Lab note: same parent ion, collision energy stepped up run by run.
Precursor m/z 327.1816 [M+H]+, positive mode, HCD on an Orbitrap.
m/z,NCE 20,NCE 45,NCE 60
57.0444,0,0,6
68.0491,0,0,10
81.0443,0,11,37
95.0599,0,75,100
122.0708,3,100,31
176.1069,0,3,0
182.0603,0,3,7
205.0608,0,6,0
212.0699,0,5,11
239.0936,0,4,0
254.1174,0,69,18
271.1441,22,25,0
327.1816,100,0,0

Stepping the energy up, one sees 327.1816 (C18H23N4O2+) lose its lead to 95.0599 (C5H7N2+).
{"formula": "C18H22N4O2", "smiles": "C1CCCc2c(OC)cccc2N1C(=O)c1cc(C)nc(NC)n1"}
